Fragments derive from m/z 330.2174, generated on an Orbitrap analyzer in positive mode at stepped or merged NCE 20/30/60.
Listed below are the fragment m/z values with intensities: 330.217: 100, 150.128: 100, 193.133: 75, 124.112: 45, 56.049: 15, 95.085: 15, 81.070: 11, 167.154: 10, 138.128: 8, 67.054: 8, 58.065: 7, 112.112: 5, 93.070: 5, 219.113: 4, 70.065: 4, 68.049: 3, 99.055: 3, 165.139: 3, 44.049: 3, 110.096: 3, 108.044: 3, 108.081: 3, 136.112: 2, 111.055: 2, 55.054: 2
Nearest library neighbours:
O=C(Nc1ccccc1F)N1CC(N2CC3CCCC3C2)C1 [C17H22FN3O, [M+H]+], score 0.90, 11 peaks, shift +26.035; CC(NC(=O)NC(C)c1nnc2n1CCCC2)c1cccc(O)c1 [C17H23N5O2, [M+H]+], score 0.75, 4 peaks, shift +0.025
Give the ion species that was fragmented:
[M+H]+
Neutral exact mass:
329.2103
Candidate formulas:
C19H27N3O2 (-0.6 ppm), C10H29FN7O2P (-1.0 ppm), C11H29ClFN7O (-1.5 ppm), C14H28ClN7 (+2.0 ppm), C14H30F3N3S (-3.4 ppm); 11 CHNOPSFCl formulas within 5 ppm
Anyone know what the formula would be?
C19H27N3O2
Main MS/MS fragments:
193.133 C11H17N2O+, 167.154 C10H19N2+, 150.128 C10H16N+, 138.128 C9H16N+, 124.112 C8H14N+, 95.085 C7H11+, 81.070 C6H9+, 56.049 C3H6N+
Propose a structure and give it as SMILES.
CCOc1ccc(NC(=O)N2CC(N3CC4CCCC4C3)C2)cc1
